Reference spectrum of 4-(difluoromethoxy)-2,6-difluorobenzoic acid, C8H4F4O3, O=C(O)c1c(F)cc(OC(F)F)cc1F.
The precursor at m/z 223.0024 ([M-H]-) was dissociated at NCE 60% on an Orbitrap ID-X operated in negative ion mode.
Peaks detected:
61.008 2
89.003 100
90.999 8
109.010 36
111.005 11
118.994 7
139.000 11
159.007 5
